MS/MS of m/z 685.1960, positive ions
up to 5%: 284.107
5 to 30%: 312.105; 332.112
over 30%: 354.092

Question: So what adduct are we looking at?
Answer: [2M+Na]+
Question: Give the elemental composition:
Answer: C15H16F3NO4
Question: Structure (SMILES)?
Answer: CC(Oc1ccccc1C(F)(F)F)C(=O)N1CCC(C(=O)O)C1
Question: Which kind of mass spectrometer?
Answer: Bruker timsTOF Pro 2
Question: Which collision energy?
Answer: stepped 20/40/60 eV
Question: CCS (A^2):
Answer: 227.0
